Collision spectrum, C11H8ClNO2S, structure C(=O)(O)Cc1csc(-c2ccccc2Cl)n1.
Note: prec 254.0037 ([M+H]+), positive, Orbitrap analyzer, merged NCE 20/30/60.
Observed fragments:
44.979 17, 70.995 59, 138.010 11, 207.998 100, 254.004 12
